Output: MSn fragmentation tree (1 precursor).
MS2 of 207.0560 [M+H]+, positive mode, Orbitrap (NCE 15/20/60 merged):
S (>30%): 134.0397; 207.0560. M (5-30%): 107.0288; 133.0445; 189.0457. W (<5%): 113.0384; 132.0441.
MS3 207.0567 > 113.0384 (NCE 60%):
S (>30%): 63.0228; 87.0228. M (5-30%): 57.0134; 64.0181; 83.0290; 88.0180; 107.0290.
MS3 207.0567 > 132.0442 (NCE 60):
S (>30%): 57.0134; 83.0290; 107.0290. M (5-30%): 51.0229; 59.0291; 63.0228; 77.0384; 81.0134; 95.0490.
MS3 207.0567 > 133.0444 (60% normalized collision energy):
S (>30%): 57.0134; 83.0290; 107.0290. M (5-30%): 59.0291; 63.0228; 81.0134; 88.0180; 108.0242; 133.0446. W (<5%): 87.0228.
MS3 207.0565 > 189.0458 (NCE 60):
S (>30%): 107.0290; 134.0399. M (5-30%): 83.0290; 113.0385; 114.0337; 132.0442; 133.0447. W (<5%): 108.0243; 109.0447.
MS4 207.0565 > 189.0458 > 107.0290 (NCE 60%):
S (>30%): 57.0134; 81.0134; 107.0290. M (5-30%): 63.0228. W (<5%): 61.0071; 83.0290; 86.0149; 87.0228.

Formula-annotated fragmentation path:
C10H8FN2O2+ -(H2O)-> C10H6FN2O+
{"formula": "C10H7FN2O2", "smiles": "[nH]1nc(-c2ccccc2F)cc1C(=O)O"}
